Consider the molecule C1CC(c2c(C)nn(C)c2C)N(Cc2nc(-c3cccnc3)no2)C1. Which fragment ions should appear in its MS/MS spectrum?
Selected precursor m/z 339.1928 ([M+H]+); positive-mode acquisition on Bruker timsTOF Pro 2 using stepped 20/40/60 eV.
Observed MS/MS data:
[[229.109,100] / [201.114,19] / [163.123,39] / [132.056,11] / [123.092,31] / [120.056,8] / [111.091,10] / [82.065,20]]
CCS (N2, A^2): 173.0
